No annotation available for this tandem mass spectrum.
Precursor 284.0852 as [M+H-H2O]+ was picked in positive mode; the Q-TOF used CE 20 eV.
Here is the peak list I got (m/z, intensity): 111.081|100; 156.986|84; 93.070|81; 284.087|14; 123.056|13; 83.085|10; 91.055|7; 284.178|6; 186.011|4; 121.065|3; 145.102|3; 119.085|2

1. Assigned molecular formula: C14H17ClFNO3
2. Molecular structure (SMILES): CC(C)CC(CNC(=O)c1cccc(F)c1Cl)C(=O)O
